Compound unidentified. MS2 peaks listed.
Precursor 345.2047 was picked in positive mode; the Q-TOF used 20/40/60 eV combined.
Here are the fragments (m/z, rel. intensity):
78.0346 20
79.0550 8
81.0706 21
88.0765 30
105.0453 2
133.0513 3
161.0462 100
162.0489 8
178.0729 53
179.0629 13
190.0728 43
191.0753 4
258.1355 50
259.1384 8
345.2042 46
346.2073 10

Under [M+H]+, neutral M equals 345.2047 - 1.0073 = 344.1974 Da.
36 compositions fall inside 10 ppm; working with C17H24N6O2 (+3.9 ppm; RDBE 9).
Assigned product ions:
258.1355 C13H16N5O+, loss of morpholine (C4H9NO)
190.0728 C8H8N5O+, loss of C9H17NO
178.0729 C7H8N5O+, loss of C10H17NO
161.0462 C7H5N4O+, loss of C10H20N2O
88.0765 C4H10NO+, loss of C13H15N5O
81.0706 C6H9+, loss of C11H16N6O2
79.0550 C6H7+, loss of C11H18N6O2
78.0346 C5H4N+, loss of C12H21N5O2
Assign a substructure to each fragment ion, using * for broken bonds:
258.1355 *C1(C)CCN(C(=O)c2ccnc3c2nnn3C)CC1
178.0729 *N(*)C(=O)c1ccnc2c1nnn2C
161.0462 *C(=O)c1ccnc2c1nnn2C
88.0765 *N1CCOCC1
Taken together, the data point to Cn1nnc2c(C(=O)N3CCC(C)(N4CCOCC4)CC3)ccnc21 (C17H24N6O2).
